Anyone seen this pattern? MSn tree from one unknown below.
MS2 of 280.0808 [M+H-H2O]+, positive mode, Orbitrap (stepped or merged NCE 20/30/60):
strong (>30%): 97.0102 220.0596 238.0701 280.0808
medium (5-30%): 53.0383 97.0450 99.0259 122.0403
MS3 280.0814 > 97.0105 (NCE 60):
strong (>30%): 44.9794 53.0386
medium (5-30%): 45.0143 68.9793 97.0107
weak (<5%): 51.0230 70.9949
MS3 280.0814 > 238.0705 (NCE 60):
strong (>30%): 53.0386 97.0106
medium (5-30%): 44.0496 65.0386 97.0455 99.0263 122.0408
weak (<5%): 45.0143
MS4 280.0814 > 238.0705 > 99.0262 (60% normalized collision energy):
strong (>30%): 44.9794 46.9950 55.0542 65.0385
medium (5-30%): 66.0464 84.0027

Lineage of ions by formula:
C12H15BNO4S+ -(C7H10BNO4)-> C5H5S+
C12H15BNO4S+ -(C2H2O)-> C10H13BNO3S+ -(C5H6BNO3)-> C5H7S+
Formula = C12H16BNO5S
Smiles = O=C(O)CC1CCC(NC(=O)Cc2cccs2)B(O)O1
Name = Vaborbactam
